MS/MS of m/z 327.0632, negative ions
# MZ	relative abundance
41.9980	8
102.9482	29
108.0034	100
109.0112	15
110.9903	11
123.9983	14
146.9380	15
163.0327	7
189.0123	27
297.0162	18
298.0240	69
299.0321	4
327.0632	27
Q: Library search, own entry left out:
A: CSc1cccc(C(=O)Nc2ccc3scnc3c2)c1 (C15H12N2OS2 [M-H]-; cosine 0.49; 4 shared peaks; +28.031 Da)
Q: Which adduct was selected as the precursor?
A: [M-H]-
Q: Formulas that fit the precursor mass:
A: C17H16N2OS2 (+0.2 ppm), C12H8F4N6O (+2.8 ppm), C16H12N2O6 (+2.9 ppm), C11H19Cl2FN4S (+4.0 ppm); 45 CHNOPSFCl formulas within 5 ppm
Q: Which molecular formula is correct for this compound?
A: C17H16N2OS2
Q: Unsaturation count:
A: 11
Q: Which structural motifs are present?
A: amide, thioether, benzene ring, thiazole
Q: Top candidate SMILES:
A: CCSc1cccc(C(=O)Nc2ccc3nc(C)sc3c2)c1
Q: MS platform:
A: Orbitrap ID-X
Q: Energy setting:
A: NCE 45%
